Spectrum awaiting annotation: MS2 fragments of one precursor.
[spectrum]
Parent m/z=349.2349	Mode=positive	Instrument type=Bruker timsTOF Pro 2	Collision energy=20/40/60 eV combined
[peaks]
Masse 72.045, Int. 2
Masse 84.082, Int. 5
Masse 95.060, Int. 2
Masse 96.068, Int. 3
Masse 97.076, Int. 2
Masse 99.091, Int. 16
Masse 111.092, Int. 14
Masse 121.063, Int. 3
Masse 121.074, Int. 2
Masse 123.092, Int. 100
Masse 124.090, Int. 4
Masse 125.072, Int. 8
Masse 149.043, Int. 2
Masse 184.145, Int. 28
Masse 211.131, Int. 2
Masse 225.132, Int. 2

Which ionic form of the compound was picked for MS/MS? [M+H]+. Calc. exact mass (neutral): 348.2274. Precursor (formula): C17H29N6O2+. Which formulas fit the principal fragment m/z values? 184.145 C9H18N3O+, 125.072 C6H9N2O+, 123.092 C7H11N2+, 111.092 C6H11N2+, 99.091 C5H11N2+. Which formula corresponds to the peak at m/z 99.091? C5H11N2+. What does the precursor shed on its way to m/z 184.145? C8H11N3O. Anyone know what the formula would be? C17H28N6O2. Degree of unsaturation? 7. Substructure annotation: amide, tertiary amine, urea, piperazine, pyrazole. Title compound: 4-[(cyclopropylcarbamoyl)methyl]-N-[(3-ethyl-1-methyl-1H-pyrazol-4-yl)methyl]piperazine-1-carboxamide. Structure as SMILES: CCc1nn(C)cc1CNC(=O)N1CCN(CC(=O)NC2CC2)CC1.
